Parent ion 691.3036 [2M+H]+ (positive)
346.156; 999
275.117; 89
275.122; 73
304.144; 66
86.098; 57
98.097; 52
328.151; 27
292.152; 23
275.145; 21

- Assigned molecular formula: C18H20FN3O3
- Parent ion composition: C36H41F2N6O6+
- Identify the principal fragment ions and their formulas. 346.156 C18H21FN3O3+
- Notes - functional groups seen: amide, lactam, benzene ring, pyridine, aryl fluoride
- Enter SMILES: O=C1CCN(C(=O)c2cc3cc(F)ccc3nc2O)CCCCCN1
- MS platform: Bruker timsTOF Pro 2
- Energy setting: 40 eV
- CCS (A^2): 273.6
